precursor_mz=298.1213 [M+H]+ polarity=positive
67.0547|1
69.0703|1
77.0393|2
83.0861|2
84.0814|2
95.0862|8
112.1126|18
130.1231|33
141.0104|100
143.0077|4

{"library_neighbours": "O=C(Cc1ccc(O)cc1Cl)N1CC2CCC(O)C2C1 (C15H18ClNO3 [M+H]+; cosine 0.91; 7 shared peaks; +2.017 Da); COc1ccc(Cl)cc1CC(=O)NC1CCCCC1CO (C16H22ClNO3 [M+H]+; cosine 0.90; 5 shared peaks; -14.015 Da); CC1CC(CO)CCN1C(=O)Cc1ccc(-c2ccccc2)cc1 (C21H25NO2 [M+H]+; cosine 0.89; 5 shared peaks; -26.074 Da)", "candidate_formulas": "C15H20ClNO3 (+2.9 ppm), C11H18F3N3OS (+5.9 ppm), C10H17F6NO2 (-7.8 ppm), C14H17F2N3S (+9.8 ppm); 32 CHNOPSFCl formulas within 10 ppm", "formula": "C15H20ClNO3", "precursor_ion": "C15H21ClNO3+", "fragments": "141.0104 C7H6ClO+; 130.1231 C7H16NO+; 112.1126 C7H14N+; 95.0862 C7H11+", "diagnostic_ions": "84.0814 = tetrahydropyridinium (piperidine type); 77.0393 = phenyl", "smiles": "c1c(O)ccc(CC(=O)N2CCCC(C)C2CO)c1Cl", "instrument": "Bruker timsTOF Pro 2", "collision_energy": "40 eV", "ccs": "166.7"}
